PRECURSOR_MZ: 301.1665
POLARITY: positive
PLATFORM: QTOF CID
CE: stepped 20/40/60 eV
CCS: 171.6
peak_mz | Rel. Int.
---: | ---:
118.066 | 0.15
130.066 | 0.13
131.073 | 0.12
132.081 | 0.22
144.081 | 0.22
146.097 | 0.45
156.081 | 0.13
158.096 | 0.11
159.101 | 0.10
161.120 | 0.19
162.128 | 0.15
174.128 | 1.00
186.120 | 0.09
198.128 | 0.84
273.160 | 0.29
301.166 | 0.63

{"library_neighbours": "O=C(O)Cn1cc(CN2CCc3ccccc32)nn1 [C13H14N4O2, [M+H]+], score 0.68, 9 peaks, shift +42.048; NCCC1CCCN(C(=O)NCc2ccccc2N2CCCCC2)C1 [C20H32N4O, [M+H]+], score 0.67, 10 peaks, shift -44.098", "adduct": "[M+H]+", "formula": "C16H20N4O2", "fragments": "174.128 C12H16N+; 162.128 C11H16N+; 161.120 C11H15N+; 146.097 C10H12N+; 144.081 C10H10N+; 132.081 C9H10N+; 130.066 C9H8N+; 118.066 C8H8N+", "groups": "carboxylic acid, aniline nitrogen, benzene ring", "smiles": "CC1CCCN(Cc2cn(CC(=O)O)nn2)c2ccccc21"}
